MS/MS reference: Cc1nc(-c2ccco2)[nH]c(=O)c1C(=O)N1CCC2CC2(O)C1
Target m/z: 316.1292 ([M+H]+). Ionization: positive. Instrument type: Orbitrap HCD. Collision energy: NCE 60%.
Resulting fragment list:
(94.0281,100)
(221.0557,12)
(203.0449,10)
(42.0335,7)
